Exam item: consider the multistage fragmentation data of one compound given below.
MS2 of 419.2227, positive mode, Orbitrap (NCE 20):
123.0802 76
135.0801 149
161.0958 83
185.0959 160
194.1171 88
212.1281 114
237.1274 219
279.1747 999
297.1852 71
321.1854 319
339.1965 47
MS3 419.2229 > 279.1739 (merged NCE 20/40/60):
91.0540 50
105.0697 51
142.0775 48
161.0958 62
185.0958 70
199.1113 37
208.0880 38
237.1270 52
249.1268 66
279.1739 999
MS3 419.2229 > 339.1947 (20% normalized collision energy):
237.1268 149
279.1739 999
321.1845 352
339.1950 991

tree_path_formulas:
C24H32FO5+ -(C2H5FO2)-> C22H27O3+
Ion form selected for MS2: [M+H]+. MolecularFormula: C24H31FO5. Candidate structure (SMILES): CC(=O)OC1(C(C)=O)CCC2C3CC(C)C4=CC(=O)C=CC4(C)C3(F)C(O)CC21C. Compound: Fluorometholone acetate.
